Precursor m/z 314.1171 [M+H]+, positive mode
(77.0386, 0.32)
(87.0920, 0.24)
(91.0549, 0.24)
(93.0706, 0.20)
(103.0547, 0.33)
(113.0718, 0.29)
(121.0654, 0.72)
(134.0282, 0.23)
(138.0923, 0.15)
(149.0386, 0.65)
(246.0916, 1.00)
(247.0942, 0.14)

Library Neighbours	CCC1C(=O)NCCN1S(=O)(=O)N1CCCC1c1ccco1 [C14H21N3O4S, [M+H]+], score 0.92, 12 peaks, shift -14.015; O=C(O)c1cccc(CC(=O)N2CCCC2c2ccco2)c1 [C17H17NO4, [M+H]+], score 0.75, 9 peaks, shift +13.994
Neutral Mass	313.1096
Formula	C13H19N3O4S
Precursor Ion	C13H20N3O4S+
Groups	lactam; sulfonamide; piperazine; pyrrolidine; furan
Smiles	CC1C(=O)NCCN1S(=O)(=O)N1CCCC1c1ccco1
Instrument	Bruker timsTOF Pro 2
Collision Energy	20/40/60 eV combined
Ccs	160.4
